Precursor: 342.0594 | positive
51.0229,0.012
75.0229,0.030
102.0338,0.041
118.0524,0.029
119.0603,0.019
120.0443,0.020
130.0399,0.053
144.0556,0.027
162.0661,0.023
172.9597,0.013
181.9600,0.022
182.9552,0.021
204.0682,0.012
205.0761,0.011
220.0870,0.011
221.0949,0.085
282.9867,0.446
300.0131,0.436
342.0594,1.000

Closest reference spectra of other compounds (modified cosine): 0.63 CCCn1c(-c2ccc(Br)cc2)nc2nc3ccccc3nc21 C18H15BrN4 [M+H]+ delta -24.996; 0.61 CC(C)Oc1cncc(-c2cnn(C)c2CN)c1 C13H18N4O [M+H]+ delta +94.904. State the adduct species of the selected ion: [M+H]+. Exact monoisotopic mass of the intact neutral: 341.0528. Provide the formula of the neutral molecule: C17H16BrN3. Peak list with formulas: 300.0131 C14H11BrN3+; 282.9867 C14H8BrN2+; 221.0949 C14H11N3+. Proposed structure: CC(C)Nc1nc(-c2ccc(Br)cc2)nc2ccccc12. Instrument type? Orbitrap ID-X, MSn scans merged into one pseudo-MS2. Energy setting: merged NCE 20/40/45/60.
